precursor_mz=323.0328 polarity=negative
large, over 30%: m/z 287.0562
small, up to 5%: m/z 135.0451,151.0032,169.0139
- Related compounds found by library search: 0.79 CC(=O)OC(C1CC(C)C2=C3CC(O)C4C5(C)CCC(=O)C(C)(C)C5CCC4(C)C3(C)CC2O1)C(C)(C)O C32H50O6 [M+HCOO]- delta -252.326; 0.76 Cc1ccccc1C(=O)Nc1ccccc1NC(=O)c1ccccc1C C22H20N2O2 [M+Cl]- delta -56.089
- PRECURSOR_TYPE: [M+Cl]-
- Molecule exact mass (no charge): 288.0634
- What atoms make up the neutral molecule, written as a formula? C15H12O6
- For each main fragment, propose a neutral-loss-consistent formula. 287.0562 C15H11O6-, 151.0032 C7H3O4-
- Identify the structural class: Flavonoids
- Biosynthetic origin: Shikimates and Phenylpropanoids / Flavonoids
- Functional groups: ketone, phenol, benzene ring
- Name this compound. Isookanin
- Structure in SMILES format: O=C1CC(c2ccc(O)c(O)c2)Oc2c1ccc(O)c2O
- Instrument: Orbitrap ID-X
- Which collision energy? NCE 20%
